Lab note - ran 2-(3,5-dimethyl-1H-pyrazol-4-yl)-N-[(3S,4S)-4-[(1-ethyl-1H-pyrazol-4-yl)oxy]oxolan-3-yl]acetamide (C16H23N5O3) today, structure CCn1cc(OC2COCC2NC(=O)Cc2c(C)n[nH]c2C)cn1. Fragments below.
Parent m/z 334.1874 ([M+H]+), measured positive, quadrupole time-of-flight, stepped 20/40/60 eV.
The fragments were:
     peak_mz    Rel. Int.   Annotation
    109.0769         0.89      C6H9N2+
    113.0718         0.08     C5H9N2O+
    125.0716         0.02     C6H9N2O+
    137.0720         0.21     C7H9N2O+
    154.0985         0.05    C7H12N3O+
    180.1141         0.03    C9H14N3O+
    181.0983         0.16   C9H13N2O2+
    198.1246         0.33   C9H16N3O2+
    206.1298         0.02   C11H16N3O+
    316.1771         0.02  C16H22N5O2+
    334.1877         1.00  C16H24N5O3+
